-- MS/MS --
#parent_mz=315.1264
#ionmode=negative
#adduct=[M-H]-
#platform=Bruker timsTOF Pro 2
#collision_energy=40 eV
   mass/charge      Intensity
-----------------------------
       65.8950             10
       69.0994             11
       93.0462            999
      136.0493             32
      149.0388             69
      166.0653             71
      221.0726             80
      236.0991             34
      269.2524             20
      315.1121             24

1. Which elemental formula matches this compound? C16H17FN4O2
2. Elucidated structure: NC(=O)C(CNC(=O)Nc1ccncc1)Cc1ccc(F)cc1
